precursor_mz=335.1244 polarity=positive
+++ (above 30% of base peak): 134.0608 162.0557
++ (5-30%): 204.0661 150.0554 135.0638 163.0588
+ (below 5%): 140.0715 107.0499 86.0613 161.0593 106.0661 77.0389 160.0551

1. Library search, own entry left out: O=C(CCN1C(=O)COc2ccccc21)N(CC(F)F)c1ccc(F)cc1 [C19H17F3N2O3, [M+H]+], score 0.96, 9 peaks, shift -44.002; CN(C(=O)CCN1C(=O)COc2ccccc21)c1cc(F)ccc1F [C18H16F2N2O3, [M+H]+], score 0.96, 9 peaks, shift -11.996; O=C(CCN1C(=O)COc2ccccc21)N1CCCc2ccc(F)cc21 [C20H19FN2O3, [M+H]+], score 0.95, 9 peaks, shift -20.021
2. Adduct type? [M+H]+
3. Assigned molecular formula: C16H18N2O6
4. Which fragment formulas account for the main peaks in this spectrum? 204.0661 C11H10NO3+; 162.0557 C9H8NO2+; 150.0554 C8H8NO2+; 140.0715 C7H10NO2+; 134.0608 C8H8NO+; 107.0499 C7H7O+
5. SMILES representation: c1cccc2c1OCC(=O)N2CCC(=O)N1CCOCC1C(=O)O
6. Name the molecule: 4-[3-(3-oxo-3,4-dihydro-2H-1,4-benzoxazin-4-yl)propanoyl]morpholine-3-carboxylic acid
7. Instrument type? Bruker timsTOF Pro 2
8. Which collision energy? 40 eV
9. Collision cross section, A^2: 175.4
